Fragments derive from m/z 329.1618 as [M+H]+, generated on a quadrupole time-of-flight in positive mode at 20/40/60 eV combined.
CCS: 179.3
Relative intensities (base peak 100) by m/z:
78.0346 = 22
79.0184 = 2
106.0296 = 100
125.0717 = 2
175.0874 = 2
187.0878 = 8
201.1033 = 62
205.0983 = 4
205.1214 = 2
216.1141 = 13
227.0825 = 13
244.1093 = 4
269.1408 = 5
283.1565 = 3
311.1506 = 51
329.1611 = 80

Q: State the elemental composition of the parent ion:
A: C17H21N4O3+
Q: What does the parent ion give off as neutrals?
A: H2O (water) to 311.1506
Q: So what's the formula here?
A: C17H20N4O3
Q: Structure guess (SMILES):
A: C1CCN(Cc2ccc(C#N)o2)CC1(O)Cc1nc(C2CC2)no1
